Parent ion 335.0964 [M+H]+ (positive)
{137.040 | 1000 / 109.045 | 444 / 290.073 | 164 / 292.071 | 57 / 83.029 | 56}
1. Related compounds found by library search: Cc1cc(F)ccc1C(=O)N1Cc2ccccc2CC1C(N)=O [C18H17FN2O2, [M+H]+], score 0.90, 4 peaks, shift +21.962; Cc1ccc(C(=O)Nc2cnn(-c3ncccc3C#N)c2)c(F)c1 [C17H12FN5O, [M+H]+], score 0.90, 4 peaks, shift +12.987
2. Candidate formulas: C18H14N4OS (+0.9 ppm), C17H16ClFN2O2 (+2.1 ppm), C7H17ClF2N8OS (-3.4 ppm), C23H11FN2 (-4.5 ppm), C10H13ClF2N8O (+6.7 ppm); 88 CHNOPSFCl formulas within 10 ppm
3. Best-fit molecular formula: C17H16ClFN2O2
4. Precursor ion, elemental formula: C17H17ClFN2O2+
5. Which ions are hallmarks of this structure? 109.045 = fluorobenzyl
6. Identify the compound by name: 2-(3-chlorophenyl)-2-[(5-fluoro-2-methylphenyl)formamido]propanamide
7. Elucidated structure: c1cc(C)c(C(=O)NC(C)(C(N)=O)c2cccc(Cl)c2)cc1F
8. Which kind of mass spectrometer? Bruker timsTOF Pro 2
9. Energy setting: stepped 20/40/60 eV
10. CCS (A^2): 248.0
